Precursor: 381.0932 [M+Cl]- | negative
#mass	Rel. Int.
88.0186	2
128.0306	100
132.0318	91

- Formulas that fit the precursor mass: C17H16F2N4O2 (-1.0 ppm), C12H28ClN2O3PS (-2.5 ppm), C14H25F3O2S2 (-2.9 ppm), C16H23FO5S (-3.5 ppm); 44 CHNOPSFCl formulas within 5 ppm
- Neutral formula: C17H16F2N4O2
- SMILES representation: CN(C)Cc1noc2ccc(NC(=O)Nc3c(F)cccc3F)cc12
- Instrument: Orbitrap ID-X
- Which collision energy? NCE 60
